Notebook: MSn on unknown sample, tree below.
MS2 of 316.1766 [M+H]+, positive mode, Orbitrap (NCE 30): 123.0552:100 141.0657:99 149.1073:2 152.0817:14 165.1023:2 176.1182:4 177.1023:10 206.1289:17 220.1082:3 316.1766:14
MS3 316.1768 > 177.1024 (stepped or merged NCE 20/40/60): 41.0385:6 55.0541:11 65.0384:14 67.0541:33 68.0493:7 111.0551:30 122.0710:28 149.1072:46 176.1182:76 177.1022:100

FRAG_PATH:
C16H22N5O2+ -(C6H9N3O)-> C10H13N2O+
1. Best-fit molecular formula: C16H21N5O2
2. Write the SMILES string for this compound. Cc1ccc(OCC2CCN(C(=O)c3cc(C)nn3C)C2)nn1
